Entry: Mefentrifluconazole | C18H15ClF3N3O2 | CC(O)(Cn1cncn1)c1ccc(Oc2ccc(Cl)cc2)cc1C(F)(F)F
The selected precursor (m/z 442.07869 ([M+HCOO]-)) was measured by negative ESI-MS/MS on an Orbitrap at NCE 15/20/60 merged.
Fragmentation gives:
44.99776 / 100; 82.02956 / 2; 82.04057 / 5 <C3H4N3->; 124.05114 / 32 <C5H6N3O->
